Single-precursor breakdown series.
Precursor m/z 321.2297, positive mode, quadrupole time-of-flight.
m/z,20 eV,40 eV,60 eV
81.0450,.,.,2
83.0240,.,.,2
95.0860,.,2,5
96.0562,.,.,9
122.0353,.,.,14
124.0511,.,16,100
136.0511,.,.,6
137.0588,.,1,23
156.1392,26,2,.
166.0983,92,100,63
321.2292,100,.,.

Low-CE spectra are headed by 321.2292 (C17H29N4O2+); high-CE spectra are headed by 124.0511 (C5H6N3O+).
- Which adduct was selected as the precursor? [M+H]+
- Give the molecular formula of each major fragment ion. 166.0983 C8H12N3O+; 156.1392 C9H18NO+; 137.0588 C8H9O2+; 124.0511 C5H6N3O+; 122.0353 C5H4N3O+
- MolecularFormula: C17H28N4O2
- Compound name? N-(1-methyl-3-propyl-1H-pyrazol-5-yl)-1-oxa-4-azaspiro[5.5]undecane-4-carboxamide
- Elucidated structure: CCCc1cc(NC(=O)N2CCOC3(CCCCC3)C2)n(C)n1
